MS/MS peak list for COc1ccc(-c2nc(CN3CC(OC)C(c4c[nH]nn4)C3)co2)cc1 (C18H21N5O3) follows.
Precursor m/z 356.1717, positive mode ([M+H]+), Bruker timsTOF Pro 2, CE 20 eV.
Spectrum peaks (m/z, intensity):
356.1728 = 1.000 = C18H22N5O3+; 188.0712 = 0.771 = C11H10NO2+; 160.0763 = 0.120 = C10H10NO+; 133.0654 = 0.107; 217.0978 = 0.072 = C12H13N2O2+; 108.0687 = 0.040 = C6H8N2+; 270.1243 = 0.033; 135.0447 = 0.031; 112.0765 = 0.022 = C6H10NO+
